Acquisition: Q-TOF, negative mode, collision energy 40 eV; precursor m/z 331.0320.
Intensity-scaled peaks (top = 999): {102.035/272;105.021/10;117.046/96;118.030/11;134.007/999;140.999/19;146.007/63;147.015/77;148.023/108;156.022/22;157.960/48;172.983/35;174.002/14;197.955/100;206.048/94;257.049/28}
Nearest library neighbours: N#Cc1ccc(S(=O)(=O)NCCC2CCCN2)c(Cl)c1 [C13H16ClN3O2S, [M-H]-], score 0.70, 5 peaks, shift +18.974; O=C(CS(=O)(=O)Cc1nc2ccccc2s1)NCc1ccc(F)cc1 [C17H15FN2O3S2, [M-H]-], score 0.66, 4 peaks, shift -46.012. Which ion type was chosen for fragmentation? [M-H]-. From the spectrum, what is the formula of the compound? C16H13ClN2O2S. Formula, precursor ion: C16H12ClN2O2S-. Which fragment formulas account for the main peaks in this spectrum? 148.023 C8H6NS-, 134.007 C7H4NS-, 102.035 C7H4N-. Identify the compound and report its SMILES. COc1ccc(Cl)c(NC(=O)CSc2ccc(C#N)cc2)c1.
